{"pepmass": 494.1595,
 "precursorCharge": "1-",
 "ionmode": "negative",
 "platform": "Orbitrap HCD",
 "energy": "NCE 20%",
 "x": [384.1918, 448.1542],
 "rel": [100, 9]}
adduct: [M+HCOO]-
candidate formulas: C11H26Cl2F5N9 (+1.0 ppm), C21H27N3O6S (-1.7 ppm), C16H26Cl2FN9O (-1.9 ppm), C19H21F2N7O4 (-2.3 ppm), C16H22F3N7O5 (-4.8 ppm); 100 CHNOPSFCl formulas within 5 ppm
formula: C21H27N3O6S
precursor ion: C22H28N3O8S-
fragments: 448.1542 C21H26N3O6S-; 384.1918 C21H26N3O4-
smiles: CCOc1cc(C(=O)Nc2ccc3c(c2)N(C)S(=O)(=O)N3C)cc(OCC)c1OCC
